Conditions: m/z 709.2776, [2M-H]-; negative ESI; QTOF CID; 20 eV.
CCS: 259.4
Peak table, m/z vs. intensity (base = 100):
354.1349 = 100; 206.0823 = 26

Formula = C20H21NO5
Name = 3-[(6-methoxy-3,4-dihydro-2H-1-benzopyran-3-yl)formamido]-2-phenylpropanoic acid
Smiles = COc1ccc2c(c1)CC(C(=O)NCC(C(=O)O)c1ccccc1)CO2
